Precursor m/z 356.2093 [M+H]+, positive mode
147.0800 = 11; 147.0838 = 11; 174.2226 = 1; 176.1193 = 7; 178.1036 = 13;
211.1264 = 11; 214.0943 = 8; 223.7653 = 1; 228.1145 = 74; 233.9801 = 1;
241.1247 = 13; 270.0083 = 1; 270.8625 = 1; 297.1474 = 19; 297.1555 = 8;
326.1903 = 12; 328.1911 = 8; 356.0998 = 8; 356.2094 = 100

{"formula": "C19H25N5O2", "precursor_ion": "C19H26N5O2+", "fragments": "328.1911 C18H24N4O2+; 297.1474 C17H19N3O2+; 228.1145 C13H14N3O+; 176.1193 C10H14N3+", "rdbe": "10", "smiles": "CCn1ccc(C(=O)Nc2ccccc2CN2CCCC(C(N)=O)C2)n1", "instrument": "Bruker timsTOF Pro 2", "collision_energy": "20 eV", "ccs": "187.7"}
